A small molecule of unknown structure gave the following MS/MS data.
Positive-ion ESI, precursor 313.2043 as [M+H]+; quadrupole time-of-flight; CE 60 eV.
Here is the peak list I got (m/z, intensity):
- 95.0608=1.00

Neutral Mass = 312.1962
Precursor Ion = C15H26FN4O2+
Fragments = 95.0608 C5H7N2+
Formula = C15H25FN4O2
Rdbe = 5
Groups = amide, alcohol, tertiary amine, pyrrolidine, pyrazole
Smiles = n1(C)cc(CN2CC(F)CC2CNC(=O)C(O)C(C)C)cn1
